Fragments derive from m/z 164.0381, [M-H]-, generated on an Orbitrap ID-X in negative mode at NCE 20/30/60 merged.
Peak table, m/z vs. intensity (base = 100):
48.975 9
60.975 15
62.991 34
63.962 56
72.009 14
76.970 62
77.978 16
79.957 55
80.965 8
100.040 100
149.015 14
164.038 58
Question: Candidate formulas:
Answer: C6H4FN5 (+1.8 ppm), C5H11NO3S (-3.6 ppm)
Question: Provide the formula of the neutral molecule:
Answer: C5H11NO3S
Question: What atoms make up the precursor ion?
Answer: C5H10NO3S-
Question: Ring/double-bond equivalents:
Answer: 1
Question: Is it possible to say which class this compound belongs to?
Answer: Amino acids, peptides, and analogues
Question: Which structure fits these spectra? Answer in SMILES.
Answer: C(N)(CC[S+](C)[O-])C(=O)O
Question: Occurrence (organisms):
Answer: Bombyx mori
